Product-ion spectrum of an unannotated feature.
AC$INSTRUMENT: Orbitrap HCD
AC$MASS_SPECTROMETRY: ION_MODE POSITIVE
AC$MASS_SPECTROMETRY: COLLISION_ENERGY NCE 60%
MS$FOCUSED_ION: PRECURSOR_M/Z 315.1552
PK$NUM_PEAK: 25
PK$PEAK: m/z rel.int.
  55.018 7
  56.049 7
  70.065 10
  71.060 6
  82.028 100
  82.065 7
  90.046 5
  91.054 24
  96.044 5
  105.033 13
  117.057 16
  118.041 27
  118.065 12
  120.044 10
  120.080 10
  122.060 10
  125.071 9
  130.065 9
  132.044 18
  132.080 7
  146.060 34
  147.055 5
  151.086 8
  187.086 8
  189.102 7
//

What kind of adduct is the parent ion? [M+H]+
Composition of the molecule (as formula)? C15H18N6O2
Substructure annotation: amide, aniline nitrogen, benzene ring, piperazine
Q: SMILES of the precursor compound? Cn1nncc1C(=O)N1CCN(c2ccc(C(N)=O)cc2)CC1
